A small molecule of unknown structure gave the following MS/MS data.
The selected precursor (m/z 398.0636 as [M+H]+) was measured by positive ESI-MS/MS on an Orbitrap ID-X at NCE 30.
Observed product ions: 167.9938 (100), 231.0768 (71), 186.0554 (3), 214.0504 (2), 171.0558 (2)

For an [M+H]+ ion, the uncharged species has mass 398.0636 - 1.0073 = 397.0563 Da.
Elemental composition C19H15N3O3S2 (+2.1 ppm, RDBE 14), picked from 101 formulas within 5 ppm.
Product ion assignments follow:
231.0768 C12H11N2O3+, loss of C7H5NS2
186.0554 C11H8NO2+, loss of C8H8N2OS2
167.9938 C7H6NS2+, loss of C12H10N2O3
Pieces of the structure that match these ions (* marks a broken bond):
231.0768 *Cc1cc(C=C(C#N)C(N)=O)cc(OC)c1O
186.0554 *Cc1cc(C=C(*)C#N)cc(OC)c1O
167.9938 *Sc1nc2ccccc2s1
On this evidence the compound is Tyrphostin AG 825 (C19H15N3O3S2), SMILES COc1cc(C=C(C#N)C(N)=O)cc(CSc2nc3ccccc3s2)c1O.
Chemotaxonomic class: Cinnamic acids and derivatives / Hydroxycinnamic acids and derivatives
